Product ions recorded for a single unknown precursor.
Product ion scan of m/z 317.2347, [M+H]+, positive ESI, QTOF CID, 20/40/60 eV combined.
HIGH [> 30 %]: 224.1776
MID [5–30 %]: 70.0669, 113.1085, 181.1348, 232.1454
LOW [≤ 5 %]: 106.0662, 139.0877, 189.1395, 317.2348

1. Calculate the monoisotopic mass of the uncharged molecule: 316.2263
2. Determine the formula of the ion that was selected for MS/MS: C18H29N4O+
3. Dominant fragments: 224.1776 C12H22N3O+; 181.1348 C10H17N2O+; 113.1085 C6H13N2+
4. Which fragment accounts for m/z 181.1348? C10H17N2O+
5. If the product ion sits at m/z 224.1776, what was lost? C6H7N
6. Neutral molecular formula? C18H28N4O
7. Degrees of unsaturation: 7
8. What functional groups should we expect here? tertiary amine; urea; pyridine; piperidine
9. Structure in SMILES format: O=C(NCC1CCC1)NC1CCN(CCc2ccncc2)CC1
